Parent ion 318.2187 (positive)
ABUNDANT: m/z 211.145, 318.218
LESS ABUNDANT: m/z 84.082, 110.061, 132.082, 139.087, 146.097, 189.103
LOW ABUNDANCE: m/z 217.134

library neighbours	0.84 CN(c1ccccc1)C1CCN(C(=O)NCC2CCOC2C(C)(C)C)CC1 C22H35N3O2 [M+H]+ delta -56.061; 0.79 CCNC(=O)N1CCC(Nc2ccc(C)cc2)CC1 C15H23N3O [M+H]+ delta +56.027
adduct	[M+H]+
candidate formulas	C11H27N9S (+1.3 ppm), C16H32NO3P (-1.8 ppm), C18H27N3O2 (+3.5 ppm), C15H28F5N (-8.7 ppm); 13 CHNOPSFCl formulas within 10 ppm
formula	C18H27N3O2
precursor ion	C18H28N3O2+
diagnostic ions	84.082 = tetrahydropyridinium (piperidine type)
groups	aniline nitrogen, urea, benzene ring, piperidine
smiles	CN(c1ccccc1)C1CCN(C(=O)NCC2(C)COC2)CC1
instrument	Bruker timsTOF Pro 2
collision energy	20/40/60 eV combined
ccs	171.8
